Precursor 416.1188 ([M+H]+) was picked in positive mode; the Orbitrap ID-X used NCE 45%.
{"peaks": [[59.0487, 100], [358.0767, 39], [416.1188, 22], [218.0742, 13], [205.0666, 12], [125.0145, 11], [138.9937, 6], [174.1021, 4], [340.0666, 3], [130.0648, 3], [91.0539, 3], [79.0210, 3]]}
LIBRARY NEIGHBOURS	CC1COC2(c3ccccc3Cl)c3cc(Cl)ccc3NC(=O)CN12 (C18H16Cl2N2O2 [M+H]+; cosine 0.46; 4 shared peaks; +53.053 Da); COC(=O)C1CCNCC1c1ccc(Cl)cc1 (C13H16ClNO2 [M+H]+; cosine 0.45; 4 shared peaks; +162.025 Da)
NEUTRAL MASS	415.1121
CANDIDATE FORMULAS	C21H22ClN3O2S (-1.5 ppm), C22H14F5N3 (+1.8 ppm), C19H21ClF3N3S (+4.4 ppm); 95 CHNOPSFCl formulas within 5 ppm
FORMULA	C21H22ClN3O2S
GROUPS	ketone; methoxy; thioether; benzene ring; aryl chloride
SMILES	c1(SCC(=O)c2ccc(Cl)cc2)nnc(CCc2ccccc2)n1CCOC
